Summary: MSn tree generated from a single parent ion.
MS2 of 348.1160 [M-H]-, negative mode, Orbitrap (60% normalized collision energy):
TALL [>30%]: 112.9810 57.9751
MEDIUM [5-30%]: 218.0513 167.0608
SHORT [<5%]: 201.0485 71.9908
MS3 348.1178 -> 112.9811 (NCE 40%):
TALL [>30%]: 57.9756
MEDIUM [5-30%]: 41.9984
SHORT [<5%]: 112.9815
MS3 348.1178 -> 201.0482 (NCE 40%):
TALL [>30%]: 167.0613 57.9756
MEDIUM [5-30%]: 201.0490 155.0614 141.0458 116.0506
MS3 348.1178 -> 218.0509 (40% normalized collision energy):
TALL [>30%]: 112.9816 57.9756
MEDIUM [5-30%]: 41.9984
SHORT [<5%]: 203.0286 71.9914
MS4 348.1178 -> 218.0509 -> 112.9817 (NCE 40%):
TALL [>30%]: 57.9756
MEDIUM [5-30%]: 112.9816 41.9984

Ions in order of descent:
C20H18N3OS- -(C17H17N)-> C3HN2OS-
C20H18N3OS- -(C9H9NO)-> C11H9N2S-
C20H18N3OS- -(C9H8N)-> C11H10N2OS- -(C8H9)-> C3HN2OS-
{"formula": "C20H19N3OS", "smiles": "CC(c1ccccc1)N1C(=O)C(Cc2c[nH]c3ccccc23)NC1=S"}
